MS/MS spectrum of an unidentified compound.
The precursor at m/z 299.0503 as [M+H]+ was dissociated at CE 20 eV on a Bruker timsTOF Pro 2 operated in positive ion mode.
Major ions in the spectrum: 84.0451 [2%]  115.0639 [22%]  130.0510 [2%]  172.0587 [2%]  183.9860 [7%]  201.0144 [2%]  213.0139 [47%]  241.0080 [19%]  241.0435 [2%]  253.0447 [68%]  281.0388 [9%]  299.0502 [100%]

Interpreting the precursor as [M+H]+ gives M = 299.0503 - 1.0073, i.e. 298.0430 Da.
Taking C12H11FN2O4S from the 66 candidates at 10 ppm (+2.2 ppm error, RDBE 8).
Fragment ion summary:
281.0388 C12H10FN2O3S+, loss of water (H2O)
253.0447 C11H10FN2O2S+, loss of formic acid (or H2O + CO) (CH2O2)
241.0080 C9H6FN2O3S+, loss of C3H6O
213.0139 C8H6FN2O2S+, loss of C4H6O2
183.9860 C7H3FNO2S+, loss of C5H9NO2
Bond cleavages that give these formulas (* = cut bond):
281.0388 *C(=O)CN(CC=C)S(=O)(=O)c1cccc(F)c1C#N
253.0447 *CN(CC=C)S(=O)(=O)c1cccc(F)c1C#N
241.0080 *C(=O)CN(*)S(=O)(=O)c1cccc(F)c1C#N
183.9860 *S(=O)(=O)c1cccc(F)c1C#N
Hit: 2-[N-(prop-2-en-1-yl)-2-cyano-3-fluorobenzenesulfonamido]acetic acid, C12H11FN2O4S, C=CCN(CC(=O)O)S(=O)(=O)c1cccc(F)c1C#N
